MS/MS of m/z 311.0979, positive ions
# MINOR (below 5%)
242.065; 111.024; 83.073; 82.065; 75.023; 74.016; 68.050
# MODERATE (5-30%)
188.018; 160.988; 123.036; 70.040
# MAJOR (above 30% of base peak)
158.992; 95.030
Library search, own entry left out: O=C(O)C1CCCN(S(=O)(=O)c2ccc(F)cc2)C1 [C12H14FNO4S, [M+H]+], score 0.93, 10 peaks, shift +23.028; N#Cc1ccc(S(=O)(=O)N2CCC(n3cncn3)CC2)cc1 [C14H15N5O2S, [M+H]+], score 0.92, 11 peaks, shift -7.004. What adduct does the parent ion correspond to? [M+H]+. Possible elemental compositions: C12H22O5S2 (-0.8 ppm), C13H15FN4O2S (+2.1 ppm), C13H24ClO2PS (-5.5 ppm), C6H18ClF2N6O2P (+6.7 ppm), C10H19N2O7P (-7.6 ppm); 59 CHNOPSFCl formulas within 10 ppm. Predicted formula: C13H15FN4O2S. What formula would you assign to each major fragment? 242.065 C11H13FNO2S+, 188.018 C7H7FNO2S+, 158.992 C6H4FO2S+, 95.030 C6H4F+, 70.040 C2H4N3+. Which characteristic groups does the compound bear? sulfonamide, benzene ring, piperidine, aryl fluoride. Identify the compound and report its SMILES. O=S(=O)(c1ccc(F)cc1)N1CCC(n2cncn2)CC1. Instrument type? Bruker timsTOF Pro 2. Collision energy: 40 eV. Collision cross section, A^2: 165.3.
